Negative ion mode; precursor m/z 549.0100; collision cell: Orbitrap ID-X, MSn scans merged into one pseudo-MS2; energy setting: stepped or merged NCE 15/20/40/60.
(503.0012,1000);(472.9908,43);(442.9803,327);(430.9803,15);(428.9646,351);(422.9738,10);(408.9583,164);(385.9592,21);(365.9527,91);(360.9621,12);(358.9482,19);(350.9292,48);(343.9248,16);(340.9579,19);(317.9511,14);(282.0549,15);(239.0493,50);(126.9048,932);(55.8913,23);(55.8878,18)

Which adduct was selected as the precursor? [M+HCOO]-
Molecular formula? C17H15F2IN4O4
Formula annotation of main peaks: 503.0012 C17H14F2IN4O4-, 126.9048 I-
Which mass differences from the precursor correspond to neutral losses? CH2O2 (formic acid from the adduct) to 503.0012
Key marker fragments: 126.9048 = iodide
What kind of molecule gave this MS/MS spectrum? Pyridopyrimidines / Pyrido2,3-dpyrimidines
In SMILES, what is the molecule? Cn1c(=O)c(F)c(Nc2ccc(I)cc2F)c2c(=O)n(CC(O)CO)cnc21
